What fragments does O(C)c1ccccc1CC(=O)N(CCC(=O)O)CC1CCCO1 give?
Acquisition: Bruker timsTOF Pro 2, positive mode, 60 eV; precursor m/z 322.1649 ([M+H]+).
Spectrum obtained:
70.0661	4
85.0652	5
91.0548	100
93.0700	5
96.0816	3
114.0922	10
121.0655	17
Collision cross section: 173.2
